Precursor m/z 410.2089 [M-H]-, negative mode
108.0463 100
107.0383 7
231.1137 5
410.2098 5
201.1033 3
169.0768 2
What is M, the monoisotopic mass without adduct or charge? 411.2158. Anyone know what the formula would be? C23H29N3O4. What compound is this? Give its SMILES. COc1cccc(CN(C)C(=O)CN2CCC(C(=O)Nc3ccccc3O)CC2)c1. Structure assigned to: N-(2-hydroxyphenyl)-1-({[(3-methoxyphenyl)methyl](methyl)carbamoyl}methyl)piperidine-4-carboxamide. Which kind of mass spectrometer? Bruker timsTOF Pro 2. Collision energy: 40 eV. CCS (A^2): 199.3.
